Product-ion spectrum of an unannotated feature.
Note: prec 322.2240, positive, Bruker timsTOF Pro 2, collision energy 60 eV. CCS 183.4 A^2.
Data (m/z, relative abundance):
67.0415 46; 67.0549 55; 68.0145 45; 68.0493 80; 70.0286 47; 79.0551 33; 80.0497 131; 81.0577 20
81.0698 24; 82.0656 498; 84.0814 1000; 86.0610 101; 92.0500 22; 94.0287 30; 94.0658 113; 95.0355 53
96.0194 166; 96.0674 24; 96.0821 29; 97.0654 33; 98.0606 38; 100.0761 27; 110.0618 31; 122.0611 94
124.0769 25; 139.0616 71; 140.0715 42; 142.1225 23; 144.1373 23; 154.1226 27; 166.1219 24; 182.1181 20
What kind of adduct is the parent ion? [M+H]+
Which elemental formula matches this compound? C16H27N5O2
Connectivity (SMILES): CC(C)CC1COCCN1C(=O)c1cn(C2CCNCC2)nn1
